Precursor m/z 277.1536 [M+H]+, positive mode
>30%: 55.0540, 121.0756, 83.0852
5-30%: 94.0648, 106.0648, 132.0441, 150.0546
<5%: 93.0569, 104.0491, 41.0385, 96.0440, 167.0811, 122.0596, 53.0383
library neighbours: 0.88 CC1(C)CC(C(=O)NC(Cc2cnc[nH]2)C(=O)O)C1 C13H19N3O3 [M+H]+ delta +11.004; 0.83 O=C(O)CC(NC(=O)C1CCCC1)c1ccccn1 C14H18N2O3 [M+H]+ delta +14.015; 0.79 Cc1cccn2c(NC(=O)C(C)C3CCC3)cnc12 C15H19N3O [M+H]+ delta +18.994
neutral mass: 276.1474
formula: C15H20N2O3
fragments: 121.0756 C7H9N2+, 106.0648 C7H8N+, 94.0648 C6H8N+, 83.0852 C6H11+, 55.0540 C4H7+
smiles: C1CCCCC1C(=O)NC(Cc1ccccn1)C(=O)O
name: 2-(cyclohexylformamido)-3-(pyridin-2-yl)propanoic acid
instrument: Orbitrap ID-X
collision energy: 60% (normalized)
